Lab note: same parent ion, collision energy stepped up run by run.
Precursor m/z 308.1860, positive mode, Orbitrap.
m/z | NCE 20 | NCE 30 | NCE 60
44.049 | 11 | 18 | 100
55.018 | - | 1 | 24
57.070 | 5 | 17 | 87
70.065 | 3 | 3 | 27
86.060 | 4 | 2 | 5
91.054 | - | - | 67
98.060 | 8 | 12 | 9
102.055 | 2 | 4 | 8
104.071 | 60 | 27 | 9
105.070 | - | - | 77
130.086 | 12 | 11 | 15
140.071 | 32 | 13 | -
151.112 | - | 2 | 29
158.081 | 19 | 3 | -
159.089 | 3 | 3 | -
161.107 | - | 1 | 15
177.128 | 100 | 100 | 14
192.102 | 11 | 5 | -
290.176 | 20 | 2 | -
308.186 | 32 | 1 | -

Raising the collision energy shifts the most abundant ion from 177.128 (C12H17O+) to 44.049 (C2H6N+).
- Adduct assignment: [M+H]+
- Write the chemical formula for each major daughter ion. 290.176 C17H24NO3+, 192.102 C11H14NO2+, 177.128 C12H17O+, 158.081 C7H12NO3+, 151.112 C10H15O+, 140.071 C7H10NO2+, 130.086 C6H12NO2+, 105.070 C8H9+
- Deduce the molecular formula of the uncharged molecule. C17H25NO4
- Give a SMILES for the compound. CC(Oc1cccc(C(C)(C)C)c1)C(=O)N(C)CCC(=O)O
